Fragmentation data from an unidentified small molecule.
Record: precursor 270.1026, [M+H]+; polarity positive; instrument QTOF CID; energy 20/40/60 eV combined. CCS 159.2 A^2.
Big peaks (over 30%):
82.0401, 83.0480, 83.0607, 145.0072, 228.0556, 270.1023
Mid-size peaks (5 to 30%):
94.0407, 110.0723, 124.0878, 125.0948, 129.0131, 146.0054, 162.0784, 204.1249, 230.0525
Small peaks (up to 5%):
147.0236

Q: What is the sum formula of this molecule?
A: C10H15N5O2S
Q: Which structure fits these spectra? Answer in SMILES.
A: CC(C)n1ccc(NS(=O)(=O)c2cnn(C)c2)n1
